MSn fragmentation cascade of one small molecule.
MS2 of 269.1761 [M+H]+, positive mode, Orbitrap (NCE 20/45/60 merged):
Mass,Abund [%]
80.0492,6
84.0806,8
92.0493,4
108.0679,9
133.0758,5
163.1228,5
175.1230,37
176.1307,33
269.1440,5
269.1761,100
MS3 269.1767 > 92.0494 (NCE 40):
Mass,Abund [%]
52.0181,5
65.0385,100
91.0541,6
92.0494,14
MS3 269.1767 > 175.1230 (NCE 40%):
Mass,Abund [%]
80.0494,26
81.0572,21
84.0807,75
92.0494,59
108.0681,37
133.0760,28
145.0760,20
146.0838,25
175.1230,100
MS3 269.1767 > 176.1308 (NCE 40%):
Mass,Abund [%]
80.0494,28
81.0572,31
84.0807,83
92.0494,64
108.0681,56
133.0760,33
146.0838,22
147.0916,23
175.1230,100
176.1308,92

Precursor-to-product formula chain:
C16H21N4+ -(C10H15N3)-> C6H6N+
C16H21N4+ -(C5H6N2)-> C11H15N2+
C16H21N4+ -(C5H5N2)-> C11H16N2+
{"formula": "C16H20N4", "smiles": "c1ccc(NCc2ccnc(N3CCCCC3)c2)nc1"}
